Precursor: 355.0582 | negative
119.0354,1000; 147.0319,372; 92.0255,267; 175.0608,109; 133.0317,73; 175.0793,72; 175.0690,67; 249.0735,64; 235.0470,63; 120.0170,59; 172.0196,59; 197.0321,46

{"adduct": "[M-H]-", "formula": "C15H12ClF3N4O", "precursor_ion": "C15H11ClF3N4O-", "groups": "amide, benzene ring, pyrimidine, trifluoromethyl, aryl chloride", "smiles": "Nc1ncncc1C(=O)NC1(c2cc(C(F)(F)F)ccc2Cl)CC1", "instrument": "Bruker timsTOF Pro 2", "collision_energy": "60 eV", "ccs": "175.5"}
